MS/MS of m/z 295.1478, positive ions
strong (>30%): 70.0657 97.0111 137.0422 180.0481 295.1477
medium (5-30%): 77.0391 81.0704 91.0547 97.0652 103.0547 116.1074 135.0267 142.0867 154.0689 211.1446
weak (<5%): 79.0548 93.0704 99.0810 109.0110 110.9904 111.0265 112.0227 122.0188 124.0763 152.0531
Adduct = [M+H]+
Neutral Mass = 294.1402
Formula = C15H22N2O2S
Fragments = 180.0481 C9H10NOS+, 154.0689 C8H12NS+, 137.0422 C8H9S+, 135.0267 C8H7S+, 116.1074 C6H14NO+, 97.0652 C6H9O+, 97.0111 C5H5S+, 70.0657 C4H8N+
Diagnostic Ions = 70.0657 = pyrrolinium (proline/pyrrolidine immonium)
Name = N-[2-(oxolan-2-yl)ethyl]-2-(thiophen-2-yl)pyrrolidine-1-carboxamide
Smiles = O=C(NCCC1CCCO1)N1CCCC1c1cccs1
Instrument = Bruker timsTOF Pro 2
Collision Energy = 20/40/60 eV combined
Ccs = 165.9
